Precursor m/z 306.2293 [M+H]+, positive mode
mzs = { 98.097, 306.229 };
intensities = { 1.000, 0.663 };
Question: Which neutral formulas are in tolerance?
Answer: C16H27N5O (+1.5 ppm), C13H28FN5O2 (-2.2 ppm), C14H32N3O2P (-3.9 ppm), C13H31N5OS (-9.5 ppm); 7 CHNOPSFCl formulas within 10 ppm
Question: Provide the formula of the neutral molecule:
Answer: C16H27N5O
Question: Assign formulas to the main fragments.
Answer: 98.097 C6H12N+
Question: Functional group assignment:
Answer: amide, tertiary amine, piperidine, piperazine, imidazole
Question: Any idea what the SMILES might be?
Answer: CN1CCCC(N2CCN(C(=O)c3nccn3CC)CC2)C1
Question: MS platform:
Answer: Bruker timsTOF Pro 2
Question: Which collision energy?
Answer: 20 eV
Question: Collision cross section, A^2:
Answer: 165.8
